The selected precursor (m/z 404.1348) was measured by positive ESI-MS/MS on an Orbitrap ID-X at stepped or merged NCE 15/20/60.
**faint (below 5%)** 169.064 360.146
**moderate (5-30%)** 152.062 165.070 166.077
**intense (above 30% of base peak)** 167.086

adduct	[M+H]+
neutral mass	403.1281
formula	C21H17N5O4
precursor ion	C21H18N5O4+
smiles	O=C(O)Cn1cnc2c(NC(=O)OC(c3ccccc3)c3ccccc3)ncnc21
